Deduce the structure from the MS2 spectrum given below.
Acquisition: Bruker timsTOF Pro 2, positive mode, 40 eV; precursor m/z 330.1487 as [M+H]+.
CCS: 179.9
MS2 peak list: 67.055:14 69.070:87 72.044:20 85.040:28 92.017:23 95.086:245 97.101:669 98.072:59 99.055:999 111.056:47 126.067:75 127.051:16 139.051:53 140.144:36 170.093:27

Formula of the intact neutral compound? C14H23N3O4S
Contained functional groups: amide; sulfonamide
Structure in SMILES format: Cc1cc(NC(=O)CN(C)S(=O)(=O)CC2CCCCC2)no1
